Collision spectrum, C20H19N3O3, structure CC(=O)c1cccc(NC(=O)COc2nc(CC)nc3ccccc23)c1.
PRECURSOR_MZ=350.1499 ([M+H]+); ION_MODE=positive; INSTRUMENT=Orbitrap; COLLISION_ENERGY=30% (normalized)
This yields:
175.087 26
187.087 77
215.082 100
350.150 13
